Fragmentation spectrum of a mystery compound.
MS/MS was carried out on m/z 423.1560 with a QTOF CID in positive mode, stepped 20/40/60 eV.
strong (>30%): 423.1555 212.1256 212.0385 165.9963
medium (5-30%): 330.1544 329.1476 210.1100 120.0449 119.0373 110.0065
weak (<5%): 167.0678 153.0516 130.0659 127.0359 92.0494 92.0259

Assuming [M+H]+, subtracting the adduct gives 423.1560 - 1.0073 = 422.1487 Da for the neutral.
Formula: C21H24F2N2O3S, +2.7 ppm, RDBE 10 (one of 204 candidates at 10 ppm).
Diagnostic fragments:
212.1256 C12H16F2N+, loss of C9H9NO3S
212.0385 C9H10NO3S+, loss of C12H15F2N
210.1100 C12H14F2N+, loss of C9H11NO3S
165.9963 C7H4NO2S+, loss of C14H21F2NO
127.0359 C7H5F2+, loss of C14H20N2O3S
120.0449 C7H6NO+, loss of C14H19F2NO2S
Name: N-(2-{4-[(3,4-difluorophenyl)methyl]piperidine-1-carbonyl}phenyl)ethane-1-sulfonamide; Formula: C21H24F2N2O3S; SMILES: c1cccc(C(=O)N2CCC(Cc3ccc(F)c(F)c3)CC2)c1NS(=O)(=O)CC
